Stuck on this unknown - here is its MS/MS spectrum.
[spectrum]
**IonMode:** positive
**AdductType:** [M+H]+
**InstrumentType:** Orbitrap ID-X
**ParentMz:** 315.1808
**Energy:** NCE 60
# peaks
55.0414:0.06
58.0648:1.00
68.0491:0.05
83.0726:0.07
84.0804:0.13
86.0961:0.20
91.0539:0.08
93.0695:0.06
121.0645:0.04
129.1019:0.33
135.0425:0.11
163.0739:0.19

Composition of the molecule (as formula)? C17H22N4O2
Candidate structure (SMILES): Cc1ccc(OCc2nc(C#N)c(NCCCN(C)C)o2)cc1
What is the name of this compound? 5-{[3-(dimethylamino)propyl]amino}-2-[(4-methylphenoxy)methyl]-1,3-oxazole-4-carbonitrile
